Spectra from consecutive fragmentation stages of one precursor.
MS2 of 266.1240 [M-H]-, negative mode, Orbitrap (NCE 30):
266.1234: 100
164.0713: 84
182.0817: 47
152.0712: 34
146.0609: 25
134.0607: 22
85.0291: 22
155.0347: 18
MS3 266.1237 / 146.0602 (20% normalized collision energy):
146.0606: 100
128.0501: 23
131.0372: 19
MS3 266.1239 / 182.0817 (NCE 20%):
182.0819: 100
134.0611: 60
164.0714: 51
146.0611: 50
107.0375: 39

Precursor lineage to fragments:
C10H20NO7-, minus CH8O4 gives C9H12NO3-
Q: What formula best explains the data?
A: C10H21NO7
Q: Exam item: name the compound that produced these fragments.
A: voglibose
Q: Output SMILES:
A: OCC(CO)NC1CC(O)(CO)C(O)C(O)C1O
